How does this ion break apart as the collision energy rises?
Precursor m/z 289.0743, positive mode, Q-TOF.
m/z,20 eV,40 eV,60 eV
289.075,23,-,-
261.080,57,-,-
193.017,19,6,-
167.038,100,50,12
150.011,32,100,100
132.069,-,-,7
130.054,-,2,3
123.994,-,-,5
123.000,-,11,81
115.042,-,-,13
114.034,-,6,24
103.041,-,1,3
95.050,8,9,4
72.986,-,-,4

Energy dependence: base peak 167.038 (C8H8ClN2+) at low CE -> 150.011 (C8H5ClN+) at high CE.
1. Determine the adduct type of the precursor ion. [M+H]+
2. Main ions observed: 261.080 C14H14ClN2O+, 193.017 C9H6ClN2O+, 167.038 C8H8ClN2+, 150.011 C8H5ClN+, 123.000 C7H4Cl+, 115.042 C8H5N+, 114.034 C8H4N+
3. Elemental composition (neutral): C15H13ClN2O2
4. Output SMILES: C12(CCC1)CC(=O)N(Cc1ccc(Cl)cc1C#N)C2=O
5. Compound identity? 5-chloro-2-({5,7-dioxo-6-azaspiro[3.4]octan-6-yl}methyl)benzonitrile
